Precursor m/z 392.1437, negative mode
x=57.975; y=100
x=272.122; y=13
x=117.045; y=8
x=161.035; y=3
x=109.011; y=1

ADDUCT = [M-H]-
FORMULA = C22H23N3O2S
GROUPS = carboxylic acid; aniline nitrogen; benzene ring
SMILES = N1(c2cccc(C(=O)O)c2)C(=S)N=C(Nc2cccc(C)c2)C12CCCCC2
INSTRUMENT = Orbitrap ID-X
COLLISION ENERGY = NCE 60%
